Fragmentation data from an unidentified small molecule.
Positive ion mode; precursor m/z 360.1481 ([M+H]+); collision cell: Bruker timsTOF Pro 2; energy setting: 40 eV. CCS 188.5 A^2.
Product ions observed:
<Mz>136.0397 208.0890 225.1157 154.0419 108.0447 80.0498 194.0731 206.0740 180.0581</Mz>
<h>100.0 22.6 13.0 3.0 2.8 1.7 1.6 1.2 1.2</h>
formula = C19H22ClN3O2
groups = amide; aniline nitrogen; benzene ring; pyridine; pyrrolidine; aryl chloride
smiles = C1C(CNC(=O)c2c[nH]c(=O)cc2C)CCN1c1cc(Cl)ccc1C
name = N-{[1-(5-chloro-2-methylphenyl)pyrrolidin-3-yl]methyl}-4-methyl-6-oxo-1,6-dihydropyridine-3-carboxamide
